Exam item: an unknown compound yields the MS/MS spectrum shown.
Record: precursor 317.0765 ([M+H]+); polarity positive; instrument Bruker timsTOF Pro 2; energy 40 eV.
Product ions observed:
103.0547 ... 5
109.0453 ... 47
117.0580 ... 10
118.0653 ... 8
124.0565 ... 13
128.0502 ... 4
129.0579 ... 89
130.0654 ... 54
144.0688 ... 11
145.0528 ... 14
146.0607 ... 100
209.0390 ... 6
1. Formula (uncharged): C16H13FN2O2S
2. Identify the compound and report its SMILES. O=S(=O)(NCc1ccc(F)cc1)c1cccc2cnccc12
